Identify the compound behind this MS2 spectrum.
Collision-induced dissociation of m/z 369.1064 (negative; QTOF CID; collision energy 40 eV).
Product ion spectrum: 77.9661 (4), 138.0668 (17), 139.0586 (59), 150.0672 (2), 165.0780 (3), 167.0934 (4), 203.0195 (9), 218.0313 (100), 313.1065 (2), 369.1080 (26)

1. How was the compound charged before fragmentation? [M-H]-
2. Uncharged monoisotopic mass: 370.1133
3. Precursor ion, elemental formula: C15H21N4O3S2-
4. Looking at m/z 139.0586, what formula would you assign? C8H11S-
5. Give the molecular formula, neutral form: C15H22N4O3S2
6. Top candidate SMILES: CC(C)(C)c1ccc(S(=O)(=O)N2CCC(c3nc(=O)[nH][nH]3)CC2)s1
